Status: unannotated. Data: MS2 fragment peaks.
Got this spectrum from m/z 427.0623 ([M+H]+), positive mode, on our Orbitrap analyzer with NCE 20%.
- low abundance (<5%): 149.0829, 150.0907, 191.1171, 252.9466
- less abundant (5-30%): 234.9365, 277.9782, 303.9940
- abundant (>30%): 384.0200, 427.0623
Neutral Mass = 426.0553
Formula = C16H19IN4O2
Groups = amide; methoxy; aniline nitrogen; benzene ring; piperazine; pyrazole
Smiles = c1(OC)ccccc1N1CCN(C(=O)c2c(I)cnn2C)CC1
